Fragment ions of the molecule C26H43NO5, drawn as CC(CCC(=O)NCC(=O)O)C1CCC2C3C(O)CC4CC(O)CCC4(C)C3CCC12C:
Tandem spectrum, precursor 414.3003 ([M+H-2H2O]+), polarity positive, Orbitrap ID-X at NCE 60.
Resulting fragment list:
peak 76.039 / 40 <C2H6NO2+>; peak 81.070 / 46 <C6H9+>; peak 93.070 / 35 <C7H9+>; peak 95.085 / 36 <C7H11+>; peak 105.070 / 33 <C8H9+>; peak 107.085 / 49 <C8H11+>; peak 119.085 / 100 <C9H11+>; peak 133.101 / 33 <C10H13+>
